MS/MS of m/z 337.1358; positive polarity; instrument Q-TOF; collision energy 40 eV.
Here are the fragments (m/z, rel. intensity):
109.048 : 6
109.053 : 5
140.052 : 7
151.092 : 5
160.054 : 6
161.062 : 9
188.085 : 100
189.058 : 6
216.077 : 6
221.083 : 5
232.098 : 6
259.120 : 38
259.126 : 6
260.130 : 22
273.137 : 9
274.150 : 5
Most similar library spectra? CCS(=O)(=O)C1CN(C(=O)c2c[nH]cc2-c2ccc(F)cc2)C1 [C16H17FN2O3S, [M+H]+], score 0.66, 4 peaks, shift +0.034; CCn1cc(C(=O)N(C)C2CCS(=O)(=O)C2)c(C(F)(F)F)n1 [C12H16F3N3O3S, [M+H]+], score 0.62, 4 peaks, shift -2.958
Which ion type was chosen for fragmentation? [M+Na]+
Assigned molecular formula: C15H23FN2O2S
Structure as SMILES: O=C(NC(C)CS(C)=O)NC(C)c1cc(C)c(F)c(C)c1
